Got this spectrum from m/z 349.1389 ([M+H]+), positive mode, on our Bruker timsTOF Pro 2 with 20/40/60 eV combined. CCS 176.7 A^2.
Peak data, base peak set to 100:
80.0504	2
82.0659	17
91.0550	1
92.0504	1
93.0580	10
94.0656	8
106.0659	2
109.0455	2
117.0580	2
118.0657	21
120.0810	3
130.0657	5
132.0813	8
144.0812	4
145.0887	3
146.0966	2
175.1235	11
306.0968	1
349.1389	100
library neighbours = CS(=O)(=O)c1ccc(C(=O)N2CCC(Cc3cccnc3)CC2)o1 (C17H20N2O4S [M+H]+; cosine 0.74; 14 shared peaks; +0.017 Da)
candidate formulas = C12H21ClN6O4 (+1.0 ppm), C18H21FN2O2S (+2.4 ppm), C10H20N8O4S (-3.4 ppm), C11H26Cl2N4O4 (-4.3 ppm); 83 CHNOPSFCl formulas within 10 ppm
formula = C18H21FN2O2S
fragments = 175.1235 C11H15N2+, 132.0813 C9H10N+, 118.0657 C8H8N+, 94.0656 C6H8N+, 82.0659 C5H8N+
groups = sulfonamide, benzene ring, pyridine, piperidine, aryl fluoride
smiles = Cc1cccc(S(=O)(=O)N2CCC(Cc3cccnc3)CC2)c1F
